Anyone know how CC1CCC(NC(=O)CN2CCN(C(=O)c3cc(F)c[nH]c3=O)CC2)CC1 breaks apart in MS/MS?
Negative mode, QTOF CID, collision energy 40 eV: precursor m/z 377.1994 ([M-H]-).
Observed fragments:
112.020: 45 [C5H3FNO-]
143.082: 8
181.042: 13 [C8H6FN2O2-]
236.084: 18 [C11H11FN3O2-]
238.100: 100 [C11H13FN3O2-]
251.121: 12
264.080: 14 [C12H11FN3O3-]
377.201: 100 [C19H26FN4O3-]
